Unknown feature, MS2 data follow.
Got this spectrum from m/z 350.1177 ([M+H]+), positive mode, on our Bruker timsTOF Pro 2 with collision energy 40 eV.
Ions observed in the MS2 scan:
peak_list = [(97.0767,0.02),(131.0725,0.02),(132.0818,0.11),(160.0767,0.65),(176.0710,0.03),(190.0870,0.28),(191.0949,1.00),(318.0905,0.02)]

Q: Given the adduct [M+H]+, what is the neutral mass? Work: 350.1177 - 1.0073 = 349.1104 Da.
Taking C16H19N3O4S from the 87 candidates at 10 ppm (+2.3 ppm error, RDBE 9).
Subformula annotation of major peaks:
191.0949 C11H13NO2+, loss of C5H7N2O2S
190.0870 C11H12NO2+, loss of C5H8N2O2S
160.0767 C10H10NO+, loss of C6H10N2O3S
132.0818 C9H10N+, loss of C7H10N2O4S
Assign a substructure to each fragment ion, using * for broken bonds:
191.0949 *N1CCCc2cc(C(=O)OC)ccc21
190.0870 *N1CCCc2cc(C(=O)OC)ccc21
160.0767 *C(=O)c1ccc2c(c1)CCCN2*
132.0818 *c1ccc2c(c1)CCCN2*
Identified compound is methyl 1-[(1,2-dimethyl-1H-imidazol-4-yl)sulfonyl]-1,2,3,4-tetrahydroquinoline-6-carboxylate; C16H19N3O4S; COC(=O)c1ccc2c(c1)CCCN2S(=O)(=O)c1cn(C)c(C)n1
